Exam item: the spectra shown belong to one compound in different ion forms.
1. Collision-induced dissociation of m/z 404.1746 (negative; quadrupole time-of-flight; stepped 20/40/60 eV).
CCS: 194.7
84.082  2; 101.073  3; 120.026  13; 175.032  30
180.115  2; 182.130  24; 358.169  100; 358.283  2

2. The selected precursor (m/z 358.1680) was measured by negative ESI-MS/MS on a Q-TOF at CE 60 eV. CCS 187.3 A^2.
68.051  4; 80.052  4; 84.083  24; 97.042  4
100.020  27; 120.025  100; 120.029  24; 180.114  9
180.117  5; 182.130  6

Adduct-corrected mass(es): 359.1764 from 404.1746 as [M+HCOO]-; 359.1753 from 358.1680 as [M-H]-.
1. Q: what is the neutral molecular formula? C18H22FN5O2
2. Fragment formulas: from the [M+HCOO]- precursor, 358.169 C18H21FN5O2-, 182.130 C9H16N3O-, 175.032 C9H4FN2O-, 120.026 C7H3FN-, 101.073 C4H9N2O-
3. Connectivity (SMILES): CC(C)N1C(=O)NC2CN(C(=O)NCc3ccc(C#N)c(F)c3)CCC21
